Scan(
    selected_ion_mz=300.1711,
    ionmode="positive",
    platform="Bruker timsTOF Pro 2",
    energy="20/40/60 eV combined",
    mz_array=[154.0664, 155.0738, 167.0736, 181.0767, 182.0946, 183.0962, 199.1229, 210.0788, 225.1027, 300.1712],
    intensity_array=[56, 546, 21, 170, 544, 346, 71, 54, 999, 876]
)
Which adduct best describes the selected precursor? [M+H]+
Which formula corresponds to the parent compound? C17H21N3O2
Putative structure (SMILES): CC(NC(=O)NCCCO)c1ccc(-c2ccncc2)cc1
